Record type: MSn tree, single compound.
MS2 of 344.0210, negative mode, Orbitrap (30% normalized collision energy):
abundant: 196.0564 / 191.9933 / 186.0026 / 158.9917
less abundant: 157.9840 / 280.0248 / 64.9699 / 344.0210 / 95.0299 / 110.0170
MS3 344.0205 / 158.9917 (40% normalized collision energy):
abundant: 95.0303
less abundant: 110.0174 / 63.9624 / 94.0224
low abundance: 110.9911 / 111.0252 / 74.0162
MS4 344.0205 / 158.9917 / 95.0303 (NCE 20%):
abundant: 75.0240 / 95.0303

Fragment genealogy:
C14H9F3NO4S-, minus C8H5F2NO2 gives C6H4FO2S-, minus O2S gives C6H4F-
1. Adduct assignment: [M-H]-
2. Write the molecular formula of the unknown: C14H10F3NO4S
3. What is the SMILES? O=C(O)c1ccc(F)c(CNS(=O)(=O)c2ccc(F)cc2F)c1
